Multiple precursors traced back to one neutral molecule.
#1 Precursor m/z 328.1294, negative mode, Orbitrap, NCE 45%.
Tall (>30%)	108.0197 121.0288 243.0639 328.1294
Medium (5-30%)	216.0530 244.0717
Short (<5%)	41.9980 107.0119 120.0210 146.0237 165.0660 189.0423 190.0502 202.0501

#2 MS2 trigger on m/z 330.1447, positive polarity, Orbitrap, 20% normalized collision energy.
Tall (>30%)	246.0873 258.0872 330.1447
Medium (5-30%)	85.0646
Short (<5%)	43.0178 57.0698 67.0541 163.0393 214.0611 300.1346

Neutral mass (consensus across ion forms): 329.1367 from 328.1294 as [M-H]-; 329.1374 from 330.1447 as [M+H]+
1. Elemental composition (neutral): C17H19N3O4
2. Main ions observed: from the [M+H]+ precursor, 258.0872 C13H12N3O3+; 246.0873 C12H12N3O3+; 163.0393 C9H7O3+; 85.0646 C5H9O+; 67.0541 C5H7+
3. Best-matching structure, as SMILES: COC(=O)c1ccc(C(=O)Nc2cnn(C3CCOCC3)c2)cc1
